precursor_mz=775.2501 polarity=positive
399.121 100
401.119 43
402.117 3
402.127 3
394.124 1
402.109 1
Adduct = [2M+Na]+
Formula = C18H21ClN4O3
Instrument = Bruker timsTOF Pro 2
Collision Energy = 20 eV
Ccs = 268.7
